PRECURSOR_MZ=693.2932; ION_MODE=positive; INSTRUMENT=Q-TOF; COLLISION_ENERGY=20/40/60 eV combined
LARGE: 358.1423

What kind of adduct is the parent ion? [2M+Na]+. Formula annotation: C21H21NO3. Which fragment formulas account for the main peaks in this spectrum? 358.1423 C21H21NNaO3+.
